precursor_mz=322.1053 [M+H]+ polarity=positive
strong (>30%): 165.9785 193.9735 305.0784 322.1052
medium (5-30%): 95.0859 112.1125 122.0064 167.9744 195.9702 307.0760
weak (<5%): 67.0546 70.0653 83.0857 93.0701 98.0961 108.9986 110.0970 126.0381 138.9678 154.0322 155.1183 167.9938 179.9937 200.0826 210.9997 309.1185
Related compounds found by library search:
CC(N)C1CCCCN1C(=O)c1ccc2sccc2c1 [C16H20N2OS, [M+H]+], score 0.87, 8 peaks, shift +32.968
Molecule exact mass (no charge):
321.0970
Anyone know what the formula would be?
C15H19N3OS2
Groups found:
amide, primary amine, piperidine, thiophene, thiazole
SMILES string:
CC1CCCN(C(=O)c2cnc(-c3cccs3)s2)C1CN
Instrument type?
Bruker timsTOF Pro 2
Collision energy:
20/40/60 eV combined
Collision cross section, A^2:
180.0
